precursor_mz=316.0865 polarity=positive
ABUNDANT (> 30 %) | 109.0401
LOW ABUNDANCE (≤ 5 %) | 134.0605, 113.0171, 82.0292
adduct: [M+H]+
formula: C14H13N5O2S
precursor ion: C14H14N5O2S+
groups: amide; methoxy; benzene ring; pyrazole
smiles: COc1ccc(-c2nsc(NC(=O)c3cnn(C)c3)n2)cc1
instrument: Bruker timsTOF Pro 2
collision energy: 40 eV
ccs: 173.4
